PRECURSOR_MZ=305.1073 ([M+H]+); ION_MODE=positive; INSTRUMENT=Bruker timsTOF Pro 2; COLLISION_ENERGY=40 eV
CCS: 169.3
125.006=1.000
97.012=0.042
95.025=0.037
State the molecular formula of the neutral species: C14H16N4O2S
Assigned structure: N1(C(=O)c2cc[nH]n2)CCN(C(=O)c2ccc(C)s2)CC1
